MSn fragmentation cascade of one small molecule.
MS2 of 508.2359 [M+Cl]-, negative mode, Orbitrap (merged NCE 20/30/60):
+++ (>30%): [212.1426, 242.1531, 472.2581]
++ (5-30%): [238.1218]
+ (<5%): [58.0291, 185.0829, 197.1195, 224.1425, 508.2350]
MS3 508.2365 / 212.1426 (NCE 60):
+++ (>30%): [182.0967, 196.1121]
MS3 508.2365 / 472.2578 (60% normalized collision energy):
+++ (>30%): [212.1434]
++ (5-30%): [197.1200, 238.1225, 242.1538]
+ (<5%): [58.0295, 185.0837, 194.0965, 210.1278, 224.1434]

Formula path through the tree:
C29H35ClN3O3-, minus ClH gives C29H34N3O3-
1. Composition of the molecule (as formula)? C29H35N3O3
2. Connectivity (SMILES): CCc1cccc2c3c([nH]c12)C(CC)(CC(=O)NCC1CC(=O)N(Cc2ccccc2)C1)OCC3
